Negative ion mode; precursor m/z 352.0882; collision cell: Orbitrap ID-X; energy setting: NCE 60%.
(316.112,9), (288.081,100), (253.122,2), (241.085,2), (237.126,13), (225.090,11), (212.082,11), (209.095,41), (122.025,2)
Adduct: [M+Cl]-
Formula: C16H19N3O2S
Rdbe: 9
Smiles: Cc1nc(Nc2ccc(S(C)(=O)=O)cc2)cc(C2CCC2)n1
